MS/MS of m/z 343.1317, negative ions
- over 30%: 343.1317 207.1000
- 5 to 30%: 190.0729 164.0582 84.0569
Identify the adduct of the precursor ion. [M-H]-. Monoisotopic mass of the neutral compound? 344.1397. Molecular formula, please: C16H17FN6O2. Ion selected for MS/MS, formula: C16H16FN6O2-. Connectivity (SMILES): Cn1ncc2c(=O)[nH]c(NCCNC(=O)Cc3ccc(F)cc3)nc21. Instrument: Bruker timsTOF Pro 2. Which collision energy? 20/40/60 eV combined. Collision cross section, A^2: 192.6.
